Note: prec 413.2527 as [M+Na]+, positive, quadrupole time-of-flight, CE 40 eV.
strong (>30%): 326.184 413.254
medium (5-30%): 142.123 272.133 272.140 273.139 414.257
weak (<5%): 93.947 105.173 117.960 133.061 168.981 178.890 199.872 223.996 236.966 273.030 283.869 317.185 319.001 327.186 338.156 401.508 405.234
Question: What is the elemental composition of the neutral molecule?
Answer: C21H34N4O3
Question: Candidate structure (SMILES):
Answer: Cc1cccc(NC(=O)CN(C)CC(=O)NCC(C)(C)N2CCOCC2)c1C
